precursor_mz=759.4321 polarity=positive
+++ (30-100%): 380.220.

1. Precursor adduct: [2M+H]+
2. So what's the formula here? C20H25N7O
3. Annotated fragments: 380.220 C20H26N7O+
4. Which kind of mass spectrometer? Bruker timsTOF Pro 2
5. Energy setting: 20 eV
6. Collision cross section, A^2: 270.9
